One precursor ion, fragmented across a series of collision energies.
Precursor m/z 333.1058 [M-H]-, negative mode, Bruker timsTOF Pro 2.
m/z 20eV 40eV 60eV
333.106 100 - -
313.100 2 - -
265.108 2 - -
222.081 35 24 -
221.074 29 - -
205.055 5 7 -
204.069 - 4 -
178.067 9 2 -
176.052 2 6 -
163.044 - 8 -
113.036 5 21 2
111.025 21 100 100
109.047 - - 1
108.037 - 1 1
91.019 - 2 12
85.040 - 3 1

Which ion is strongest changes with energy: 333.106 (C17H15F2N2O3-) at the low end, 111.025 (C6H4FO-) at the high end.
- Peak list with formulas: 222.081 C11H11FN2O2-; 221.074 C11H10FN2O2-; 113.036 C4H5N2O2-; 111.025 C6H4FO-; 91.019 C6H3O-
- MolecularFormula: C17H16F2N2O3
- Resolved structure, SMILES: CC(NC(=O)c1ccc(F)c(COc2ccc(F)cc2)c1)C(N)=O
